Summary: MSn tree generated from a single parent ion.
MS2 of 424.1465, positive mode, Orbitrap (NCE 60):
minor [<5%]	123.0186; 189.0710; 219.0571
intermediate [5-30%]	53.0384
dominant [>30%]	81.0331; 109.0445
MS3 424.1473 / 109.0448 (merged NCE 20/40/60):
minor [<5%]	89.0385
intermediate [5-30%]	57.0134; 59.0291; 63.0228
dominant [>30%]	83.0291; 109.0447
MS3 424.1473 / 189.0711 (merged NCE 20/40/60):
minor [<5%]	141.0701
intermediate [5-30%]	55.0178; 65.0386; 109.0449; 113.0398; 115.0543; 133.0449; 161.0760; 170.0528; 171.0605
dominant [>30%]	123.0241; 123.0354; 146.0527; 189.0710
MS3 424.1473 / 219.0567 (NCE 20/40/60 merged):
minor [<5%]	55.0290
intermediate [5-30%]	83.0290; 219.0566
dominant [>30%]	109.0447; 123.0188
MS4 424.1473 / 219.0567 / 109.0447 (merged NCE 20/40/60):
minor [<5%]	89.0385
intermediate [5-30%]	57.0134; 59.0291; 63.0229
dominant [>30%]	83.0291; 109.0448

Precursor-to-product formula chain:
C23H20F2N3O3+, minus C16H14FN3O3 gives C7H6F+
C23H20F2N3O3+, minus C12H12FNO gives C11H8FN2O2+, minus C4H2N2O2 gives C7H6F+
{"adduct": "[M+H]+", "formula": "C23H19F2N3O3", "smiles": "O=C(NCc1ccco1)c1cn(Cc2ccc(F)cc2)nc1OCc1ccc(F)cc1"}
